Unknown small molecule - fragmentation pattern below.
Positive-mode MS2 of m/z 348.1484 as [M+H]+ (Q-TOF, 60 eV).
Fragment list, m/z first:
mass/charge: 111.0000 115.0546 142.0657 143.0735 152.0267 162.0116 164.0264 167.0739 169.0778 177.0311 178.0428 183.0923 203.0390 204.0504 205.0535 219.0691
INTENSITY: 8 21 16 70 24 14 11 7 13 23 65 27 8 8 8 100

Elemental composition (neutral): C18H22ClN3O2. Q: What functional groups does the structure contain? amide; alcohol; benzene ring; pyrrolidine; pyrazole; aryl chloride. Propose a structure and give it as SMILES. Cc1nn(-c2ccc(Cl)cc2)c(C)c1CC(=O)N1CCC(CO)C1.
